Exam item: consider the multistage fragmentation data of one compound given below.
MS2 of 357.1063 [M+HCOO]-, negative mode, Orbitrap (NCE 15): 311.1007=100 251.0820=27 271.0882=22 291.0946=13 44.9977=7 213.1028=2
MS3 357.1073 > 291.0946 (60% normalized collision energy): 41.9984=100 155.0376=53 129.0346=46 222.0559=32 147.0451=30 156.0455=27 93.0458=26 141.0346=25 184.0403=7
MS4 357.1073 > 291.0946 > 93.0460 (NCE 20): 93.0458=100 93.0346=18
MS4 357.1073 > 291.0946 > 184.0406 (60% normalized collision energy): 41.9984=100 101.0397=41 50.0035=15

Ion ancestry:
C16H16F3N2O4- -(CH3FO2)-> C15H13F2N2O2- -(C10H8F2O2)-> C5H5N2-
Question: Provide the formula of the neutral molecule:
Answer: C15H15F3N2O2
Question: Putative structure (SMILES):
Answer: C(CC#N)CNC(=O)C1Cc2ccccc2OC1C(F)(F)F
